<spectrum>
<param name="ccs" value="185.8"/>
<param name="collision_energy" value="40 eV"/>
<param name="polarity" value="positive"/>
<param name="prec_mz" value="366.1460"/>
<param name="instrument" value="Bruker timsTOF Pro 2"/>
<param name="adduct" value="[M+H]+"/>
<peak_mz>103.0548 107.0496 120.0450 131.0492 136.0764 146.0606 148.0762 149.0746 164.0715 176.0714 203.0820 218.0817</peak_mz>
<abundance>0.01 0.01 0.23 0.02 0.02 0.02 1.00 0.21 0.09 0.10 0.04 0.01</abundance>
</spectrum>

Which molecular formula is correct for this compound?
C20H19N3O4
Substructures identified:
lactam, methoxy, benzene ring
Best-matching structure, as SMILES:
COc1cccc(-c2noc(CCN3C(=O)C(C)Oc4ccccc43)n2)c1
